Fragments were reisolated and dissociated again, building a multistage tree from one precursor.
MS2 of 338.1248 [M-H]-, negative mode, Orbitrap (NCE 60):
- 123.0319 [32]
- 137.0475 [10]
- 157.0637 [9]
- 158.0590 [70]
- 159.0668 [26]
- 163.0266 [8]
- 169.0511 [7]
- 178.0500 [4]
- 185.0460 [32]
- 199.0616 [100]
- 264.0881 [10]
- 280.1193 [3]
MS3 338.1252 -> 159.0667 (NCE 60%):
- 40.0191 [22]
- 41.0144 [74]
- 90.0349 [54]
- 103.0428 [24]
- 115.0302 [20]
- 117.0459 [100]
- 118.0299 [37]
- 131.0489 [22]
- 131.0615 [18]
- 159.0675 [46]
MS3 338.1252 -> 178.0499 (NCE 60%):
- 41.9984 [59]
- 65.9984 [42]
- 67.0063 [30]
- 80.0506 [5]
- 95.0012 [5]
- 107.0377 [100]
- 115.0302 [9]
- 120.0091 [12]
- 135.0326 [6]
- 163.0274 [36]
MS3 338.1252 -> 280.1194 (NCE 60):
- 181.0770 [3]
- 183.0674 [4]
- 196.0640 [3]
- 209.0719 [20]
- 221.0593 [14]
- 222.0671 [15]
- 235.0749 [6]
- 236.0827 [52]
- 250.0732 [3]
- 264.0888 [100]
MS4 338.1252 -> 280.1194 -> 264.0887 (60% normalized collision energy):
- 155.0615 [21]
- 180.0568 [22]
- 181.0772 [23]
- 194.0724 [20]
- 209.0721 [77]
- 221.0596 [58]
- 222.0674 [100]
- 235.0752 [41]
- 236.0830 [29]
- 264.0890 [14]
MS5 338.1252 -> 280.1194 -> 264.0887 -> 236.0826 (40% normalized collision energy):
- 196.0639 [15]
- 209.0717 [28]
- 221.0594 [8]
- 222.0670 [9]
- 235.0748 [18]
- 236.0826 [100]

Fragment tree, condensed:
C17H16N5O3- -(C9H9NO3)-> C8H7N4-
C17H16N5O3- -(C8H8N4)-> C9H8NO3-
C17H16N5O3- -(C2H2O2)-> C15H14N5O- -(CH4)-> C14H10N5O- -(N2)-> C14H10N3O-
Give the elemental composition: C17H17N5O3
What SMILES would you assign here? COc1cn(CC(=O)Nc2cccc(-c3ncn[nH]3)c2)c(C)cc1=O
